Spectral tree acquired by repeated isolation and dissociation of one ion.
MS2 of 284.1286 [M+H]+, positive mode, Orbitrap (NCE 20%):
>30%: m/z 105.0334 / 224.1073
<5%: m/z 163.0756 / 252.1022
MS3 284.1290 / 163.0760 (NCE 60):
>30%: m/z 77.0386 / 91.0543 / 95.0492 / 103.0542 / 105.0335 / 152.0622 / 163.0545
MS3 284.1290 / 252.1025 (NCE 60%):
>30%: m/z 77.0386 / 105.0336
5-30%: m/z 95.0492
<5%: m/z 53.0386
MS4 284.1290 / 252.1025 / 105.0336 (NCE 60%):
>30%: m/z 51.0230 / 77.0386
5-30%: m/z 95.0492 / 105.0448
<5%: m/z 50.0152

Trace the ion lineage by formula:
C17H18NO3+, minus C7H7NO gives C10H11O2+
C17H18NO3+, minus CH4O gives C16H14NO2+, minus C9H9NO gives C7H5O+
Formula: C17H17NO3
Name: N-Benzoyl-L-Phenylalanine Methyl Ester
Smiles: c1ccc(C(=O)NC(Cc2ccccc2)C(=O)OC)cc1
